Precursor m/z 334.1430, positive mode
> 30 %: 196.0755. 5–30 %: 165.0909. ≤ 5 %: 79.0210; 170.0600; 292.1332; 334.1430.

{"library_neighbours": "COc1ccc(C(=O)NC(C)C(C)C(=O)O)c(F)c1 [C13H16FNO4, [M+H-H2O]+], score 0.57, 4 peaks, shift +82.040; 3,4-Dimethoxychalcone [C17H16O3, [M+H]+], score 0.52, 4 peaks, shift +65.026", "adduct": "[M+H]+", "formula": "C21H19NO3", "precursor_ion": "C21H20NO3+", "smiles": "COc1ccc(C2CC(=O)Nc3ccc4ccccc4c32)c(OC)c1", "instrument": "Orbitrap ID-X", "collision_energy": "NCE 20"}
